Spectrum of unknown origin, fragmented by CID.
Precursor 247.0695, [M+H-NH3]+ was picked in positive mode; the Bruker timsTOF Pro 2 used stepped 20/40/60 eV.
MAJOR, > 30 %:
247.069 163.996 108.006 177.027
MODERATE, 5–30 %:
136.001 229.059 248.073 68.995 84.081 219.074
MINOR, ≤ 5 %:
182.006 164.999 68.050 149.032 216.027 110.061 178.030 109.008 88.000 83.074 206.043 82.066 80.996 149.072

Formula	C10H12F3N3O2
Smiles	CN(C(=O)c1coc(C(F)(F)F)n1)C1CC(N)C1
